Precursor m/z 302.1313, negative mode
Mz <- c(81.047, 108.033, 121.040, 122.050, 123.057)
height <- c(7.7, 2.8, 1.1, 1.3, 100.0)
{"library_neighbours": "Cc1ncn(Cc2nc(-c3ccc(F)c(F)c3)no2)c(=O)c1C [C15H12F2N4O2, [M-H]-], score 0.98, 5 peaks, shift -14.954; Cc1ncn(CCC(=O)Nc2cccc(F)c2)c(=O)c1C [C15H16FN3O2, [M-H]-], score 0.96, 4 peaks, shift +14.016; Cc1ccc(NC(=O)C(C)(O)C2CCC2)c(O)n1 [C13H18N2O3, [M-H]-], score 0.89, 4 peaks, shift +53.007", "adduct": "[M-H]-", "neutral_mass": "303.1383", "formula": "C16H18FN3O2", "fragments": "123.057 C6H7N2O-", "groups": "amide, benzene ring, pyrimidine, aryl fluoride", "name": "3-(4,5-dimethyl-6-oxo-1,6-dihydropyrimidin-1-yl)-N-(5-fluoro-2-methylphenyl)propanamide", "smiles": "Cc1ccc(F)cc1NC(=O)CCn1cnc(C)c(C)c1=O", "instrument": "Bruker timsTOF Pro 2", "collision_energy": "60 eV", "ccs": "174.1"}
